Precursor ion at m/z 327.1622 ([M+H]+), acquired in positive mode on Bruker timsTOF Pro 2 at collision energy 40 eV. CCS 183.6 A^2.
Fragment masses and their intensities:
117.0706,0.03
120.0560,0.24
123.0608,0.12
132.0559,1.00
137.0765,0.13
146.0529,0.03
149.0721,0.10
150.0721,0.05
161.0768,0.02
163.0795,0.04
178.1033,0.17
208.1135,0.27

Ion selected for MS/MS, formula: C18H20FN4O+
For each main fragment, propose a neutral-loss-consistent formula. 208.1135 C12H15FNO+, 132.0559 C7H6N3+, 120.0560 C6H6N3+
The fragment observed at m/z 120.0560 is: C6H6N3+
From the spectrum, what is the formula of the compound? C18H19FN4O
SMILES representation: Cc1cc(C2CN(Cc3cnc4cnccn34)CCO2)ccc1F
